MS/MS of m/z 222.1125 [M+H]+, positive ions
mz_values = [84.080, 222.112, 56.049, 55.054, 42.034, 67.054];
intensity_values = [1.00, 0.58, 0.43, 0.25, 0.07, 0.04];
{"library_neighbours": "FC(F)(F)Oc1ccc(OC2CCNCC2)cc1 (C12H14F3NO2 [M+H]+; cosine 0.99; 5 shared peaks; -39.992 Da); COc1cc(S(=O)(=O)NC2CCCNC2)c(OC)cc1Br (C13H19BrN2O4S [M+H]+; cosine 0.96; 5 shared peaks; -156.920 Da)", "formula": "C12H15NO3", "smiles": "C(=O)(O)c1ccc(OC2CCNCC2)cc1", "name": "4-(4-piperidinyloxy)benzoic acid", "instrument": "Orbitrap ID-X", "collision_energy": "merged NCE 20/30/60"}
